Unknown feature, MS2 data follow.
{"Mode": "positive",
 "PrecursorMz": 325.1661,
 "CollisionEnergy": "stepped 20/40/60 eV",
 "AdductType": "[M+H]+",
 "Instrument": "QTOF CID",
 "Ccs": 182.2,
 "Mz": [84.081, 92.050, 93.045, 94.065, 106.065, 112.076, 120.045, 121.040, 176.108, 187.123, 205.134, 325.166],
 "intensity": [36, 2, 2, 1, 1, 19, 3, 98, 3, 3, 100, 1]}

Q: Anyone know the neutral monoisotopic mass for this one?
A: 324.1586
Q: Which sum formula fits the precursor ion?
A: C18H21N4O2+
Q: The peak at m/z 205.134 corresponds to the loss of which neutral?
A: C6H4N2O
Q: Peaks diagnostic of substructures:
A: 84.081 = tetrahydropyridinium (piperidine type)
Q: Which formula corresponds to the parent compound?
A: C18H20N4O2
Q: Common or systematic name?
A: N3-phenyl-N1-(pyridin-4-yl)piperidine-1,3-dicarboxamide
Q: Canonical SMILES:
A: O=C(Nc1ccccc1)C1CCCN(C(=O)Nc2ccncc2)C1
